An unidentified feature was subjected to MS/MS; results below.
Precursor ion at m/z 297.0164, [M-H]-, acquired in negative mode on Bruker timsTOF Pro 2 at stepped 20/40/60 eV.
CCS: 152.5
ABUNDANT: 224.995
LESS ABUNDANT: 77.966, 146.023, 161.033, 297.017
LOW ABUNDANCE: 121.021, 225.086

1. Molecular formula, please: C9H9F3N2O4S
2. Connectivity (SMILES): O=C(O)CCNS(=O)(=O)c1cccnc1C(F)(F)F
